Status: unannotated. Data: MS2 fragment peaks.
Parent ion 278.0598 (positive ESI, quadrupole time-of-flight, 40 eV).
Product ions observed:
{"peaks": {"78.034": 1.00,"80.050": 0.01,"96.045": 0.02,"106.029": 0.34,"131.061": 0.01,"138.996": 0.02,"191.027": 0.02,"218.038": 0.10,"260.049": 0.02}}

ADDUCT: [M+H]+
NEUTRAL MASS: 277.0521
PRECURSOR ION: C12H12N3O3S+
FRAGMENTS: 218.038 C10H8N3OS+, 106.029 C6H4NO+, 78.034 C5H4N+
FORMULA: C12H11N3O3S
RDBE: 9
GROUPS: ester; amide; methoxy; pyridine; thiazole
NAME: methyl 2-[2-(pyridine-2-amido)-1,3-thiazol-4-yl]acetate
SMILES: COC(=O)Cc1csc(NC(=O)c2ccccn2)n1
